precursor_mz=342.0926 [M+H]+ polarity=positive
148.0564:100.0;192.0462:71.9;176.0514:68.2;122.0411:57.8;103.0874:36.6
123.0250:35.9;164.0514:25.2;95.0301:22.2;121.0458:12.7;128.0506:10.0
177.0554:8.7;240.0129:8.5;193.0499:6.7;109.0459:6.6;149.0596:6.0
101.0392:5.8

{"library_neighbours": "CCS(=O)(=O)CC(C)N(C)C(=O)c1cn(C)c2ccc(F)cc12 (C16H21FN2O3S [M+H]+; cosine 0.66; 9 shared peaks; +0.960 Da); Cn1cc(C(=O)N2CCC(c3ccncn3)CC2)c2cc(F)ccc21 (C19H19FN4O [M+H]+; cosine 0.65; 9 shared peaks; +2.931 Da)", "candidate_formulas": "C15H20NO4PS (+0.8 ppm), C14H16FN3O4S (+2.3 ppm), C10H15F3N5O3P (-3.3 ppm), C10H9F6N7 (+8.7 ppm); 86 CHNOPSFCl formulas within 10 ppm", "formula": "C14H16FN3O4S", "diagnostic_ions": "109.0459 = fluorobenzyl", "rdbe": "8", "groups": "amide; sulfonamide; benzene ring; aryl fluoride", "name": "2-{[3-(4-fluorophenyl)-1,2-oxazol-5-yl]methanesulfonamido}-N,N-dimethylacetamide", "smiles": "c1cc(-c2cc(CS(=O)(=O)NCC(=O)N(C)C)on2)ccc1F", "instrument": "Bruker timsTOF Pro 2", "collision_energy": "40 eV", "ccs": "178.5"}
